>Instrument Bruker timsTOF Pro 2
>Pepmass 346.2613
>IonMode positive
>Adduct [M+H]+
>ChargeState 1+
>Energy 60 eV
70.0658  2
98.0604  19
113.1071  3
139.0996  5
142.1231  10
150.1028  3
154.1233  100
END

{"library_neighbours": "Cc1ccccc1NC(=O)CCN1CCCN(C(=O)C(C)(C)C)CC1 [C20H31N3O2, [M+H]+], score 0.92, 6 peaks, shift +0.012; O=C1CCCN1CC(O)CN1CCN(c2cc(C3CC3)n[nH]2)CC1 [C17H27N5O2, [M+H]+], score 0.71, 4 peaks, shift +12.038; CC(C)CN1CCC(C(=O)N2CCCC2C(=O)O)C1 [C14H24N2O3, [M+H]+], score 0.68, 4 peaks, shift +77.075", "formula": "C19H31N5O", "smiles": "CC(C)(C)C(=O)N1CCCN(Cc2nnc(C3CC3)n2C2CC2)CC1"}
